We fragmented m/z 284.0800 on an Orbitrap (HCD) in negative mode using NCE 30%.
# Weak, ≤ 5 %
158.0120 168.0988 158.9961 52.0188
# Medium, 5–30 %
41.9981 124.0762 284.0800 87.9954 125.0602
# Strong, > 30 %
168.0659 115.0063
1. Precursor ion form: [M-H]-
2. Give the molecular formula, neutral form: C12H16ClN3O3
3. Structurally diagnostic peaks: 41.9981 = cyanate
4. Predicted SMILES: Cn1ncc(Cl)c1C(=O)NC1CCC(C(=O)O)CC1
5. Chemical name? 4-(4-chloro-1-methyl-1H-pyrazole-5-amido)cyclohexane-1-carboxylic acid
